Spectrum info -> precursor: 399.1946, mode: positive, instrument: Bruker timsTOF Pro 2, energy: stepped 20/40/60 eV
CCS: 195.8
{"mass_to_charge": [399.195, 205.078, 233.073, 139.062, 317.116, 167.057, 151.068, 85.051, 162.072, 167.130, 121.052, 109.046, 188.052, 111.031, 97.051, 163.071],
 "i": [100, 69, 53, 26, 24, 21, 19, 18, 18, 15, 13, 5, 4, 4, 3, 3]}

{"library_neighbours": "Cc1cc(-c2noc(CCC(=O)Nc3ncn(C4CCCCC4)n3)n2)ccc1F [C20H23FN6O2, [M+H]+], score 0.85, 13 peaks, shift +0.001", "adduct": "[M+H]+", "formula": "C20H23FN6O2", "fragments": "317.116 C14H14FN6O2+, 233.073 C12H10FN2O2+, 205.078 C11H10FN2O+, 188.052 C11H7FNO+, 151.068 C8H8FN2+, 109.046 C7H6F+, 97.051 C3H5N4+, 85.051 C2H5N4+", "diagnostic_ions": "109.046 = fluorobenzyl", "groups": "amide, benzene ring, aryl fluoride", "smiles": "Cc1ccc(-c2noc(CCC(=O)Nc3ncn(C4CCCCC4)n3)n2)cc1F"}
